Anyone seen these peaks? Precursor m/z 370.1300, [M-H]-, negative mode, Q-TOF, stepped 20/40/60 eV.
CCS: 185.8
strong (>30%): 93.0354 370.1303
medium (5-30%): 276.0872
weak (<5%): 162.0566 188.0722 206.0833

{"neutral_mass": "371.1369", "candidate_formulas": "C20H21NO6 (+1.0 ppm), C17H22FNO7 (-2.0 ppm), C10H22FN7O5S (-3.9 ppm), C20H22ClN3O2 (-7.5 ppm); 82 CHNOPSFCl formulas within 10 ppm", "formula": "C20H21NO6", "fragments": "276.0872 C14H14NO5-, 93.0354 C6H5O-", "rdbe": "11", "smiles": "O=C(O)C1CN(C(=O)c2ccccc2OCCOc2ccccc2)CCO1"}
